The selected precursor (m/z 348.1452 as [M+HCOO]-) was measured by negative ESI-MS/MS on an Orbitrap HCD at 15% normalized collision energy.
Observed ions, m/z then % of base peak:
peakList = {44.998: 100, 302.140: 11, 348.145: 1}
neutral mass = 303.1471
candidate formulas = C17H21NO4 (-0.2 ppm), C8H23FN5O4P (-0.6 ppm), C12H24F3NO2S (-3.3 ppm), C12H21F4NO3 (+4.1 ppm); 14 CHNOPSFCl formulas within 5 ppm
formula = C17H21NO4
fragments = 302.140 C17H20NO4-, 44.998 CHO2-
smiles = O1COc2cc(C(C)(O)CNC(=O)C3CC=CCC3)ccc21
name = N-(2-(benzo[d][1,3]dioxol-5-yl)-2-hydroxypropyl)cyclohex-3-enecarboxamide
